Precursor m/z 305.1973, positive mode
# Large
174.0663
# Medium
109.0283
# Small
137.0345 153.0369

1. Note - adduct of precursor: [M+H]+
2. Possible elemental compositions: C16H24N4O2 (+0.3 ppm), C16H32OS2 (+1.9 ppm), C11H24F4N4O (+4.6 ppm); 7 CHNOPSFCl formulas within 5 ppm
3. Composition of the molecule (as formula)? C16H24N4O2
4. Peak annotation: 174.0663 C9H8N3O+; 109.0283 C6H5O2+
5. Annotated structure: CCCN(CC(C)(C)O)C(=O)Nc1ccn2cc(C)nc2c1
6. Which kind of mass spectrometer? Orbitrap ID-X
7. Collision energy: NCE 60
